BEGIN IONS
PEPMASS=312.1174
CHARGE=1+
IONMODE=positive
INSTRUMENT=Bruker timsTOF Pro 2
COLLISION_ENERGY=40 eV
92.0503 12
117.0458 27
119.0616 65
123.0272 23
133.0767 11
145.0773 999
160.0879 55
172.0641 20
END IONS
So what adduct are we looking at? [M+H]+
Possible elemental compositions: C12H12F3N7 (-1.6 ppm), C17H17N3OS (+2.9 ppm), C9H18F5N3OS (+3.4 ppm), C19H15F2NO (-6.6 ppm), C14H21N3OS2 (-8.0 ppm); 39 CHNOPSFCl formulas within 10 ppm
Which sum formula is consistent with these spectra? C17H17N3OS
What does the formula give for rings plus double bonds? 11
Propose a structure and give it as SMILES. Cc1cccc2nc(CNC(=O)CSc3ccccc3)cn12
